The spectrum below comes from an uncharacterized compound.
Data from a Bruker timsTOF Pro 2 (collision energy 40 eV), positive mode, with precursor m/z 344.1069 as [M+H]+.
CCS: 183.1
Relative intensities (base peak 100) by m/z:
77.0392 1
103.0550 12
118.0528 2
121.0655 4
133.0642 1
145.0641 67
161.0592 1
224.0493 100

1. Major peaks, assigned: 121.0655 C8H9O+, 103.0550 C8H7+
2. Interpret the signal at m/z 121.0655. C8H9O+
3. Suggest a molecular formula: C17H17N3O3S
4. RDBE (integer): 11
5. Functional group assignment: sulfone; alcohol; benzene ring; pyrimidine
6. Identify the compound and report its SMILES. c1(C(CO)Nc2ncnc3ccc(S(C)(=O)=O)cc23)ccccc1
